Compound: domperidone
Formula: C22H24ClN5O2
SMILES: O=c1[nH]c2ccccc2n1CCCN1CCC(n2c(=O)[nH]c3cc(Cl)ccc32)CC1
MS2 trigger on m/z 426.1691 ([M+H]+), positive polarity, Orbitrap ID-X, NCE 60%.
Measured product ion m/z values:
119.0601 [0.23]; 147.0551 [1.00]; 175.0866 [0.33]
